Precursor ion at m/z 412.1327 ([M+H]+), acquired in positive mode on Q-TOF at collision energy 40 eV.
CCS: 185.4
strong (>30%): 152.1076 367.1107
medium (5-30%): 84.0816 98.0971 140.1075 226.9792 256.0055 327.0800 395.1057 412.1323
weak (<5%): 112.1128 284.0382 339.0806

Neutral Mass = 411.1240
Precursor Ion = C16H22F4N3O3S+
Fragments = 367.1107 C15H19F4N2O2S+, 140.1075 C8H14NO+, 98.0971 C6H12N+
Neutral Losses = CH3NO (formamide (or NH3 + CO)) to 367.1107
Diagnostic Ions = 84.0816 = tetrahydropyridinium (piperidine type)
Formula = C16H21F4N3O3S
Rdbe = 6
Groups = amide; tertiary amine; sulfonamide; benzene ring; piperidine; trifluoromethyl; aryl fluoride
Smiles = NC(=O)C1CCCN(CCCNS(=O)(=O)c2ccc(F)c(C(F)(F)F)c2)C1
